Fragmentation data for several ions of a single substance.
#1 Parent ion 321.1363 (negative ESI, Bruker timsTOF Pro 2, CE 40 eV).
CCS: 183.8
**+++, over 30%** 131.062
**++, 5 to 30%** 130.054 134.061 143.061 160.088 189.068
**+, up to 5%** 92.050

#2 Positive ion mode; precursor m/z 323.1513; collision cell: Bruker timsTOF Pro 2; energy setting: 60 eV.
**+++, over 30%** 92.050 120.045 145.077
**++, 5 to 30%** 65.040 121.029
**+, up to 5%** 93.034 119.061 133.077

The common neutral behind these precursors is 322.1436 from 321.1363 as [M-H]-; 322.1440 from 323.1513 as [M+H]+.
Question: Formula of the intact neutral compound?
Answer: C18H18N4O2
Question: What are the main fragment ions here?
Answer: from the [M+H]+ precursor, 145.077 C9H9N2+, 133.077 C8H9N2+, 120.045 C7H6NO+, 119.061 C7H7N2+, 92.050 C6H6N+
Question: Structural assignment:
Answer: CC(=O)Nc1ccc(C(=O)NCCc2nc3ccccc3[nH]2)cc1
